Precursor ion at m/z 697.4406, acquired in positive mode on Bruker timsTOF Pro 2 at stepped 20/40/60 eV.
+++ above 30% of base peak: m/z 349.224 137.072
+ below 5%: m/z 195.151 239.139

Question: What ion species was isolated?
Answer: [2M+H]+
Question: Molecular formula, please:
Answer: C18H28N4O3
Question: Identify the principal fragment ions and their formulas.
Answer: 349.224 C18H29N4O3+; 195.151 C11H19N2O+; 137.072 C7H9N2O+
Question: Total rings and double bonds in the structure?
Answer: 7
Question: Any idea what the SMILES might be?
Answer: CCn1ncc(C(=O)N2CCC(CC3OCCC3C(N)=O)CC2)c1C
Question: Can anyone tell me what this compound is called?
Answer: (2R,3R)-2-{[1-(1-ethyl-5-methyl-1H-pyrazole-4-carbonyl)piperidin-4-yl]methyl}oxolane-3-carboxamide
